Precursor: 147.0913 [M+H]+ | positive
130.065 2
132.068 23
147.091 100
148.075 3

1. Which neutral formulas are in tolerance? C9H10N2 (-2.6 ppm)
2. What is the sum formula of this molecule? C9H10N2
3. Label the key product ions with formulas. 132.068 C8H8N2+
4. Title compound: 5-Amino-2-methylindole
5. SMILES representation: Cc1cc2cc(N)ccc2[nH]1
6. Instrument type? Orbitrap ID-X
7. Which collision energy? NCE 20
